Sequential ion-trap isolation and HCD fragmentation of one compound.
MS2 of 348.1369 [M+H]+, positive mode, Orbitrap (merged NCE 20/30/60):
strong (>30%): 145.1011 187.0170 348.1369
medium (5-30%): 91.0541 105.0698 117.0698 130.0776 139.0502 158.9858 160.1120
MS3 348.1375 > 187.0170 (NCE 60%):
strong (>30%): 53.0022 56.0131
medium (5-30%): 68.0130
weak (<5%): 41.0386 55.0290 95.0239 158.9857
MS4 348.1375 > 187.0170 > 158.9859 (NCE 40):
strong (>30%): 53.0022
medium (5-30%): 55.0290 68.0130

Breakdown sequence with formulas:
C17H22N3O3S+ -(C11H15N)-> C6H7N2O3S+ -(C2H4)-> C4H3N2O3S+
1. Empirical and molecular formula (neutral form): C17H21N3O3S
2. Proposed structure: Cc1cccc(C2CCCN2S(=O)(=O)c2cnn3c2OCCC3)c1
